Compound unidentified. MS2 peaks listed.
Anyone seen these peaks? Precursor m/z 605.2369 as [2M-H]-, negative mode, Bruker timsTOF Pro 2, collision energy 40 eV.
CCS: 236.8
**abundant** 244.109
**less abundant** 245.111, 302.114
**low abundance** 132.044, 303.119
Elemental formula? C15H17N3O4. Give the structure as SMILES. C(=O)(O)COc1ccc(N(C)C(=O)c2cc(CC)[nH]n2)cc1. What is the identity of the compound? 2-[4-(N-methyl-5-ethyl-1H-pyrazole-3-amido)phenoxy]acetic acid.
